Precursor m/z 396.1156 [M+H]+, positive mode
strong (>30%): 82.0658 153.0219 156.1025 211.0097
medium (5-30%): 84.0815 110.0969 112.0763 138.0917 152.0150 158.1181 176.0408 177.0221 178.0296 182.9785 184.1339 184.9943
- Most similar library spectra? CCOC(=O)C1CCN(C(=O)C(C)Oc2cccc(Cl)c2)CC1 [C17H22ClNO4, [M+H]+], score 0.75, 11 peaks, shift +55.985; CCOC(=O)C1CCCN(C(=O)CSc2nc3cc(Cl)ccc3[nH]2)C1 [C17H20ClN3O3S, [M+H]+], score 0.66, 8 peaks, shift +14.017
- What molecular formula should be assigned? C18H22ClN3O3S
- Substructure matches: ester; amide; thioether; benzene ring; piperidine; imidazole; aryl chloride
- Which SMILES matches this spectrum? CCOC(=O)C1CCN(C(=O)C(C)Sc2nc3ccc(Cl)cc3[nH]2)CC1
- Which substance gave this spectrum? ethyl 1-{2-[(6-chloro-1H-1,3-benzodiazol-2-yl)sulfanyl]propanoyl}piperidine-4-carboxylate
- Instrument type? Bruker timsTOF Pro 2
- Collision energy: 60 eV
- Collision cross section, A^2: 199.8
